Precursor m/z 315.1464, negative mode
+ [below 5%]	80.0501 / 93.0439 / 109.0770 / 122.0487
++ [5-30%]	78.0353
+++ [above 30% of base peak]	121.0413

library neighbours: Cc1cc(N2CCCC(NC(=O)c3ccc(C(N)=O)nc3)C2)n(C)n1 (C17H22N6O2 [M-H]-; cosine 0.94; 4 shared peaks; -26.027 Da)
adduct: [M-H]-
candidate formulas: C16H20N4O3 (+0.4 ppm), C15H24O7 (+4.7 ppm), C9H17FN10O2 (+5.3 ppm), C16H20F4N2 (-8.2 ppm); 37 CHNOPSFCl formulas within 10 ppm
formula: C16H20N4O3
precursor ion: C16H19N4O3-
smiles: CCC(NC(=O)c1cccc(C(=O)O)n1)c1c(C)nn(C)c1C
instrument: Bruker timsTOF Pro 2
collision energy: 40 eV
ccs: 182.9
